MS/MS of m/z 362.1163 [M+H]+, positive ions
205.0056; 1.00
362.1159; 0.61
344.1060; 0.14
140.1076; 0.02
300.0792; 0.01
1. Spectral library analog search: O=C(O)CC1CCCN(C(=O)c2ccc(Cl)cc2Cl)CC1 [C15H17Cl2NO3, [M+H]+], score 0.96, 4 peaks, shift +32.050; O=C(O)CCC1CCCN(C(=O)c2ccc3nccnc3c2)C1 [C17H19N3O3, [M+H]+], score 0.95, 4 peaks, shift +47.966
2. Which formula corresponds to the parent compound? C19H20ClNO4
3. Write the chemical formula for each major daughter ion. 344.1060 C19H19ClNO3+, 205.0056 C11H6ClO2+
4. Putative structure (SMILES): O=C(O)CCC1CCCN(C(=O)c2ccc(-c3ccccc3Cl)o2)C1
5. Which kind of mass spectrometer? Bruker timsTOF Pro 2
6. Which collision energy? 20 eV
7. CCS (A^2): 183.9
